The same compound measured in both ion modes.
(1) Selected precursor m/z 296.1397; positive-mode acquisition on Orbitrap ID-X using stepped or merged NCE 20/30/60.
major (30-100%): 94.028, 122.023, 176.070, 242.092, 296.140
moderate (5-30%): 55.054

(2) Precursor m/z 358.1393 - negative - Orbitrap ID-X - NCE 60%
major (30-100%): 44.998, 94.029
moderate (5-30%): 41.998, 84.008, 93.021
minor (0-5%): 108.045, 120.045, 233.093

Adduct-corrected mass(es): 313.1430 from 296.1397 as [M+H-H2O]+, 313.1411 from 358.1393 as [M+HCOO]-.
formula	C17H19N3O3
fragments	from the [M+H-H2O]+ precursor, 242.092 C13H12N3O2+; 176.070 C10H10NO2+; 122.023 C6H4NO2+; 94.028 C5H4NO+; 55.054 C4H7+
smiles	O=C(NCC(O)c1ccccn1)c1ccnc(OCC2CC2)c1
